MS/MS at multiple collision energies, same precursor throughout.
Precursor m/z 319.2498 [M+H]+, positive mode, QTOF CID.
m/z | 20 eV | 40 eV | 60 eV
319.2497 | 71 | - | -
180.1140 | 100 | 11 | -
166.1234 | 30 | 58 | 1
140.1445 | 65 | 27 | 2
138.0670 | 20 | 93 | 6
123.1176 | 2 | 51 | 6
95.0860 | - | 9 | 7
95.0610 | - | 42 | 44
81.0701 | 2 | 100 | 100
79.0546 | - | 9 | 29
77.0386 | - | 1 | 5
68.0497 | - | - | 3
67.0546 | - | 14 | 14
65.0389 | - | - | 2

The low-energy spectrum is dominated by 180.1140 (C9H14N3O+), the high-energy spectrum by 81.0701 (C6H9+).
{"formula": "C18H30N4O", "smiles": "c1(CCNC(=O)N2C(C)CC3CCCCC32)ccn(C(C)C)n1"}
